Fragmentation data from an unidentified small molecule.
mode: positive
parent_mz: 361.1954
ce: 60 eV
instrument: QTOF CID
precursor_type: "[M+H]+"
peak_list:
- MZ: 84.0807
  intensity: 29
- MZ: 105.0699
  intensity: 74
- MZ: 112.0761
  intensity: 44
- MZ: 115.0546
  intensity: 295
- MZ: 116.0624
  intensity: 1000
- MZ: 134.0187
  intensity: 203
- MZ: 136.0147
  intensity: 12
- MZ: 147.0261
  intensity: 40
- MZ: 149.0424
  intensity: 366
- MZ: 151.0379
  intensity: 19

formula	C20H28N2O2S
name	N-(3,4-dihydro-2H-1-benzothiopyran-4-yl)-1-(2,2-dimethylpropanoyl)piperidine-4-carboxamide
smiles	CC(C)(C)C(=O)N1CCC(C(=O)NC2CCSc3ccccc32)CC1
